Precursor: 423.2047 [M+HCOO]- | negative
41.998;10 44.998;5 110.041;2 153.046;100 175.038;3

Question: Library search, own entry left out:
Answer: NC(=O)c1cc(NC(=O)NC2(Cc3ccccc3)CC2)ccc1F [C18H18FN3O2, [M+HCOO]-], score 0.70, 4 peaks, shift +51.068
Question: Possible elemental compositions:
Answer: C19H27FN4O3 (-0.6 ppm), C16H31ClF4N2O (+1.0 ppm), C14H28ClFN8O (+1.7 ppm), C21H31ClN2O2 (-2.4 ppm), C14H27F5N4O2 (+2.9 ppm); 27 CHNOPSFCl formulas within 5 ppm
Question: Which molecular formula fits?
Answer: C19H27FN4O3
Question: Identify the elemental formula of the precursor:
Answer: C20H28FN4O5-
Question: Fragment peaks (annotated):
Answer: 175.038 C8H5N3O2-, 41.998 CNO-
Question: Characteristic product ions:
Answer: 41.998 = cyanate
Question: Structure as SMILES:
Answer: NC(=O)c1ccc(F)c(NC(=O)NCC2(N3CCOCC3)CCCCC2)c1
Question: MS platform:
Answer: Orbitrap ID-X
Question: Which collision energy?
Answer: NCE 60%
